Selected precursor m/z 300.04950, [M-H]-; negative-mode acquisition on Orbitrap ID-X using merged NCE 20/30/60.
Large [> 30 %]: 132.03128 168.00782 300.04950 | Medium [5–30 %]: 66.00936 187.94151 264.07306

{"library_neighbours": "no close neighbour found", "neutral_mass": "301.0578", "candidate_formulas": "C16H12FNO2S (-1.7 ppm), C10H12ClN5O4 (-3.3 ppm), C11H15N3O3S2 (+4.3 ppm), C8H11ClF3N5O2 (+4.8 ppm); 25 CHNOPSFCl formulas within 5 ppm", "formula": "C10H12ClN5O4", "fragments": "264.07306 C10H10N5O4-; 168.00782 C5H3ClN5-; 132.03128 C5H2N5-", "neutral_losses": "ClH (hydrogen chloride) to 264.07306, C5H8O4 (an anhydropentose) to 168.00782", "class": "Purine nucleosides", "smiles": "Nc1nc(Cl)nc2c1ncn2C1OC(CO)C(O)C1O", "name": "2-Chloroadenosine", "reported_from": "Ophiocordyceps sinensis"}
